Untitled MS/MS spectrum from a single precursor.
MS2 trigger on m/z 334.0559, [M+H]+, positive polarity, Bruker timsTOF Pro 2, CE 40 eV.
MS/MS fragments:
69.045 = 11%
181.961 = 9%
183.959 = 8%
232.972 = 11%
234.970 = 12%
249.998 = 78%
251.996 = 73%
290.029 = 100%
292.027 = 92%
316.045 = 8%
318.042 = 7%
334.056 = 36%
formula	C15H16BrN3O
smiles	c1(NCC2CC(O)C2)ccnc(-c2ccc(Br)cc2)n1
